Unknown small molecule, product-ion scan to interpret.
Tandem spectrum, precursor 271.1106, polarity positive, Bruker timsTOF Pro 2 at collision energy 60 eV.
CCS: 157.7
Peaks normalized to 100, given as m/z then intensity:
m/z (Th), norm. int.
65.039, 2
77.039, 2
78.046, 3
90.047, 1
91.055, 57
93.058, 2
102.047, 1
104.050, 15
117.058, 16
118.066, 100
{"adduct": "[M+H]+", "neutral_mass": "270.1038", "precursor_ion": "C12H19N2O3S+", "fragments": "118.066 C8H8N+; 117.058 C8H7N+; 91.055 C7H7+", "diagnostic_ions": "91.055 = benzyl/tropylium", "formula": "C12H18N2O3S", "rdbe": "5", "groups": "amide, aniline nitrogen, sulfonamide, benzene ring", "smiles": "CCC(=O)NC(C)c1ccccc1NS(C)(=O)=O"}
